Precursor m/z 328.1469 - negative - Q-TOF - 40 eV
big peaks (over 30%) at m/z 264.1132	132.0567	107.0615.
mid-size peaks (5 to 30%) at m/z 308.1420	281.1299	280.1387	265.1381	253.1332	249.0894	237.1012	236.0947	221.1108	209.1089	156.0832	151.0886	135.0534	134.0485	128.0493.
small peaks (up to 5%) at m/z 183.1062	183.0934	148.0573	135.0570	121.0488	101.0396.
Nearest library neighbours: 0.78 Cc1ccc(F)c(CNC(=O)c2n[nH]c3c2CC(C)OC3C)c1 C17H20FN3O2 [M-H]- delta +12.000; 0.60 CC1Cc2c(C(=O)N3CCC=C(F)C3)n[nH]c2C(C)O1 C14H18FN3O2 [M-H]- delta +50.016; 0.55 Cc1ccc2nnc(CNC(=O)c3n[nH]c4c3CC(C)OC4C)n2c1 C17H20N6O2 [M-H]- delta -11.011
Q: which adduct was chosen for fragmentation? [M-H]-
Which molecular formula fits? C18H20FN3O2
Give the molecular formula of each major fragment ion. 264.1132 C16H14N3O-, 132.0567 C7H6N3-, 107.0615 C6H7N2-
Structural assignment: CC1Cc2c(C(=O)N3CCc4cccc(F)c4C3)n[nH]c2C(C)O1
